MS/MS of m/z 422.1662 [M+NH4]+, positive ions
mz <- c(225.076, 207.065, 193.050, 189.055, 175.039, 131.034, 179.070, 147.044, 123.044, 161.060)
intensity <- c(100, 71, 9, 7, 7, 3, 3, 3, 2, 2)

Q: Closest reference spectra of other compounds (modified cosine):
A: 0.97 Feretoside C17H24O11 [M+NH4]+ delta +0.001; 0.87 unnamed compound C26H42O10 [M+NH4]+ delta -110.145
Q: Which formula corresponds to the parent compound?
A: C17H24O11
Q: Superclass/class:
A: Terpene glycosides
Q: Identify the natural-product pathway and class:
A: Terpenoids; Monoterpenoids
Q: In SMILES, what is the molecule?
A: OC1(CO)C=CC2C(C(=O)OC)=COC(OC3OC(CO)C(O)C(O)C3O)C21
Q: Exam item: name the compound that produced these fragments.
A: Gardenoside
Q: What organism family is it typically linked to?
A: Rubiaceae
Q: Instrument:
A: Orbitrap ID-X
Q: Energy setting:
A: NCE 15
